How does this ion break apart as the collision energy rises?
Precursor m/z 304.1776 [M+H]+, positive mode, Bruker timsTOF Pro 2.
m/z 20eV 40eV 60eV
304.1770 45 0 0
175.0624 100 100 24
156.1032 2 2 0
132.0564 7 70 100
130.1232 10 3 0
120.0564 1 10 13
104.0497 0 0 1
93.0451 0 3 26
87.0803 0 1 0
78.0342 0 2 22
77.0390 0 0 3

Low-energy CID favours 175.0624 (C8H7N4O+), whereas high-energy CID favours 132.0564 (C7H6N3+).
Question: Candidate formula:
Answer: C15H21N5O2
Question: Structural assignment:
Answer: CCC1(C)CN(C(=O)NCc2nnc3ccccn23)CCO1
